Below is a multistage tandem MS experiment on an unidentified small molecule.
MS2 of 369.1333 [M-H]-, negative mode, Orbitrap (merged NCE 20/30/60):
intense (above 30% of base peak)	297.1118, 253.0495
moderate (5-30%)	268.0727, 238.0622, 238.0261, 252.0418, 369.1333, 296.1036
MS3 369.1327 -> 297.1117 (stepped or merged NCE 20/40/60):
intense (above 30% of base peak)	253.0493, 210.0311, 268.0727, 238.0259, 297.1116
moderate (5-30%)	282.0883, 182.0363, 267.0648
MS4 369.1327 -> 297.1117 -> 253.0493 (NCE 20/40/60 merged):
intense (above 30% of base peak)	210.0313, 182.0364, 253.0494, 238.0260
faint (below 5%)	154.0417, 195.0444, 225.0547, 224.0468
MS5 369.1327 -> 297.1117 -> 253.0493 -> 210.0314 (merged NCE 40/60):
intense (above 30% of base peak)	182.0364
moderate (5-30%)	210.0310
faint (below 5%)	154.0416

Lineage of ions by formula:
C21H21O6- -(C3H4O2)-> C18H17O4- -(C3H8)-> C15H9O4- -(C2H3O)-> C13H6O3-
Assigned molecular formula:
C21H22O6
Propose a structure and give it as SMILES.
CCOc1cc2c(C(=O)O)cc3ccc(OC)c(OCC)c3c2cc1OC
